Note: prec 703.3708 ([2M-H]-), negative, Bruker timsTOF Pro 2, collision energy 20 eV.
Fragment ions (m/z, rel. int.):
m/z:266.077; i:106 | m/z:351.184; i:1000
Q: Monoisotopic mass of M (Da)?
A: 352.1899
Q: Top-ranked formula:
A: C20H24N4O2
